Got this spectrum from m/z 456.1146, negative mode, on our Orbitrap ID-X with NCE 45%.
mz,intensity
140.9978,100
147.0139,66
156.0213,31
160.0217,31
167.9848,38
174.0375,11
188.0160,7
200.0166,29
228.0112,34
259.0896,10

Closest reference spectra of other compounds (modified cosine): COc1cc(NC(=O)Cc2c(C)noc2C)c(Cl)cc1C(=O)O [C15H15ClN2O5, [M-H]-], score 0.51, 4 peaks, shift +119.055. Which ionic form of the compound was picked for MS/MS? [M-H]-. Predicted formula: C23H24ClN3O3S. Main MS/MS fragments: 200.0166 C11H6NOS-, 174.0375 C10H8NS-. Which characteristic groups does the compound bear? amide, methoxy, thioether, benzene ring, indole, pyrrolidine, aryl chloride. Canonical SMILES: COc1ccc(Cl)cc1NC(=O)CSc1cn(CC(=O)N2CCCC2)c2ccccc12.
